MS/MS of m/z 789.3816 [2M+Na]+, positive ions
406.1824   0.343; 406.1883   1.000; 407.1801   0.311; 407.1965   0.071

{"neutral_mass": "383.1957", "formula": "C20H25N5O3", "instrument": "Bruker timsTOF Pro 2", "collision_energy": "20 eV", "ccs": "281.8"}
